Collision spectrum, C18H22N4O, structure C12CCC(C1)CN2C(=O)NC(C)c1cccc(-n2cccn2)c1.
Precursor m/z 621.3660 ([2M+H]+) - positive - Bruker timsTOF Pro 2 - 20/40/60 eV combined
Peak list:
Intense (30-100%)	98.097 [C6H12N+] / 311.187 [C18H23N4O+]
Moderate (5-30%)	171.092 [C11H11N2+]
Faint (0-5%)	81.070 [C6H9+] / 141.103 [C7H13N2O+] / 214.098 [C12H12N3O+]
Ion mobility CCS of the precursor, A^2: 240.7
